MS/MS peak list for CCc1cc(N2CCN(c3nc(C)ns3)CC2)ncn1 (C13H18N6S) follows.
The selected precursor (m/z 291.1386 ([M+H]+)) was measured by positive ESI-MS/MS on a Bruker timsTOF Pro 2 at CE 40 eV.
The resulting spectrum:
intense (>30%): 127.033 [C5H7N2S+], 150.103 [C8H12N3+], 168.060 [C7H10N3S+], 176.119 [C10H14N3+], 218.141
moderate (5-30%): 100.022, 106.066, 109.076 [C6H9N2+], 122.084, 123.092, 124.091, 135.079 [C7H9N3+], 142.044 [C5H8N3S+], 161.095 [C9H11N3+], 291.138 [C13H19N6S+]
faint (<5%): 101.019 [C3H5N2S+]
Ion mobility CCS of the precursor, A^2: 171.9
